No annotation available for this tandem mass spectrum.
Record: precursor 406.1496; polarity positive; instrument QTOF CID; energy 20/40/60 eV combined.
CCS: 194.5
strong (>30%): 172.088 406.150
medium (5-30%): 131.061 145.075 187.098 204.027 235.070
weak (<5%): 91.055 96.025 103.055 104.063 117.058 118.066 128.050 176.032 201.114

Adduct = [M+H]+
Formula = C19H18F3N5O2
Smiles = c1ccnc(OCC(F)(F)F)c1C(=O)N(C)C(C)c1ccc(-n2cncn2)cc1
